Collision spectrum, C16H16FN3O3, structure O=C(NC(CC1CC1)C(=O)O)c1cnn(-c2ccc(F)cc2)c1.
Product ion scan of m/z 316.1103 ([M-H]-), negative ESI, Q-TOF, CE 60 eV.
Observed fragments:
strong (>30%): 110.041 134.042
medium (5-30%): 90.035 95.031 114.035 162.037 187.031
weak (<5%): 161.051
Ion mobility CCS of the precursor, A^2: 182.2
